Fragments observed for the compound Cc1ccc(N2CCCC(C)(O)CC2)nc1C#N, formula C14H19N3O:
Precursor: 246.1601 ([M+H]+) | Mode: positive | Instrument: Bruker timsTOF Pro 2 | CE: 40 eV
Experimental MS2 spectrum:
67.0544:9[C5H7+] 90.0336:6[C6H4N+] 91.0556:2[C7H7+] 93.0691:5 95.0845:6 117.0452:29[C7H5N2+] 118.0544:2[C7H6N2+] 119.0619:5[C7H7N2+] 133.0780:8[C8H9N2+] 134.0722:10[C7H8N3+] 146.0715:21[C8H8N3+] 158.0736:3[C9H8N3+] 160.0875:100[C9H10N3+] 172.0870:5
Collision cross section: 157.0
